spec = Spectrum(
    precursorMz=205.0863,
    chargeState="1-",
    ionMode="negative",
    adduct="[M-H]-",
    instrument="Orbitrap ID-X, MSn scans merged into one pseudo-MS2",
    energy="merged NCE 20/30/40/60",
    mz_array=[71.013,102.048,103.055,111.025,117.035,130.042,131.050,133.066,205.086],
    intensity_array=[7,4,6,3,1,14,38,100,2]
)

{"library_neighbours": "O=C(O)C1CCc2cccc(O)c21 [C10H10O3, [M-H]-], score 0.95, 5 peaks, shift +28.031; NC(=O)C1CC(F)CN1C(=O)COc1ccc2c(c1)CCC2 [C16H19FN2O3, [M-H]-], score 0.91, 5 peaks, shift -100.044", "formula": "C12H14O3", "fragments": "133.066 C9H9O-, 131.050 C9H7O-, 130.042 C9H6O-, 103.055 C8H7-, 71.013 C3H3O2-", "smiles": "CC(Oc1ccc2c(c1)CCC2)C(=O)O"}
